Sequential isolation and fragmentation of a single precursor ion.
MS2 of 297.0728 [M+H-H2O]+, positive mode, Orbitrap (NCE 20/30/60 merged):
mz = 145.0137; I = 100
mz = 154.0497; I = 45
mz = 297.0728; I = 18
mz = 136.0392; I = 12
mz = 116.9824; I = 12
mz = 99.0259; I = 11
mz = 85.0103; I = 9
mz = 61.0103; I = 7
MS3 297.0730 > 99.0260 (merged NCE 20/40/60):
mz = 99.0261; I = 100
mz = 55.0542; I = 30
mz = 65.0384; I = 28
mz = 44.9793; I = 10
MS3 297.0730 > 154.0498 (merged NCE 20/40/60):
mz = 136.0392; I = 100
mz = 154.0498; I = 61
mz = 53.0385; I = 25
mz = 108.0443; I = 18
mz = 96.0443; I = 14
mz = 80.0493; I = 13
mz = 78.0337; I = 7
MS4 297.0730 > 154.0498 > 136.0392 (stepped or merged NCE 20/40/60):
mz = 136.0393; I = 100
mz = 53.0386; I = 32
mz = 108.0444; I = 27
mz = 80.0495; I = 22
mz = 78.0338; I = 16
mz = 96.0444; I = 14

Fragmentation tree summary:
C13H17N2O2S2+ -(C8H10N2O2S)-> C5H7S+
What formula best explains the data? C13H18N2O3S2
Molecular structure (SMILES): Cn1cccc(C(=O)NCC2(O)CSCCSC2)c1=O
